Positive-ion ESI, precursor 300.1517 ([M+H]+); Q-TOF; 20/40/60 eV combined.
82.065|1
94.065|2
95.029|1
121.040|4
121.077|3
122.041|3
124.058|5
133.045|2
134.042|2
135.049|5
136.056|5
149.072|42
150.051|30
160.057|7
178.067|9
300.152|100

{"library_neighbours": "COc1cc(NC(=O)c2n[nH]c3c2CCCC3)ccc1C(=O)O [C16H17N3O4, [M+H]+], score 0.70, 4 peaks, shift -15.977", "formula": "C17H18FN3O", "precursor_ion": "C17H19FN3O+", "groups": "amide; benzene ring; pyrazole; aryl fluoride", "smiles": "O=C(c1cnn2c1CCCC2)N1CCCc2cc(F)ccc21", "name": "6-fluoro-1-{4H,5H,6H,7H-pyrazolo[1,5-a]pyridine-3-carbonyl}-1,2,3,4-tetrahydroquinoline"}
